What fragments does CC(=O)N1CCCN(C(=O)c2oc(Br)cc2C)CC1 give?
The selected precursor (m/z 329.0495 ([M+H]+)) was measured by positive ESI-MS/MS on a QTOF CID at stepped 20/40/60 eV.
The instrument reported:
84.0806 9
99.0556 5
99.0919 5
127.0869 100
130.9490 18
169.0975 32
186.9390 56
243.9973 3
287.0388 16
329.0495 20
